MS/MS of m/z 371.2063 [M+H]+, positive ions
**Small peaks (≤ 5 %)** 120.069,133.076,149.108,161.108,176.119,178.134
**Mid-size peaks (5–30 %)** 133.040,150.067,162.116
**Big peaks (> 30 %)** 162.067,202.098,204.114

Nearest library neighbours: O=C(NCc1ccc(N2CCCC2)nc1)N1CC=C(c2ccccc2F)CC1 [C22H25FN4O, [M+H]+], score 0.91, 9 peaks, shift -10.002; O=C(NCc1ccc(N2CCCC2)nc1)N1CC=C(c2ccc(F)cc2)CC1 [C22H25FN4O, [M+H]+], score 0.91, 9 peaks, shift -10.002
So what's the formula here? C18H25F3N4O
What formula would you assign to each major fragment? 204.114 C11H14N3O+; 202.098 C11H12N3O+; 162.067 C8H8N3O+
Fragment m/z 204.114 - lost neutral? C7H12F3N
Proposed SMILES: O=C(NCc1ccnc(N2CCCC2)c1)NC1CCC(C(F)(F)F)CC1
Instrument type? Bruker timsTOF Pro 2
CE: 60 eV
Collision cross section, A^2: 192.4
